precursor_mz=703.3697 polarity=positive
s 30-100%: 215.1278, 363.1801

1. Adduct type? [2M+Na]+
2. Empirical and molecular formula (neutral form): C19H24N4O2
3. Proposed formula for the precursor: C38H48N8NaO4+
4. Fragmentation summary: 363.1801 C19H24N4NaO2+
5. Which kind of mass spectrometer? Bruker timsTOF Pro 2
6. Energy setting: stepped 20/40/60 eV
7. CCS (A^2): 268.9
